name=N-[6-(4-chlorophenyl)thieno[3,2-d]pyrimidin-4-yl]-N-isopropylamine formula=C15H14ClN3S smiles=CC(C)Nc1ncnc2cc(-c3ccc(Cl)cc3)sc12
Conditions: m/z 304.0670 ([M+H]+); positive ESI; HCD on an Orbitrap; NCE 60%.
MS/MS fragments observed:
M/Z,rel_int,ion
262.0198,100,C12H9ClN3S+
244.9933,38,C12H6ClN2S+
202.0289,17,
235.0090,12,
207.9980,6,
200.0400,4,
174.0102,4,
144.0802,3,
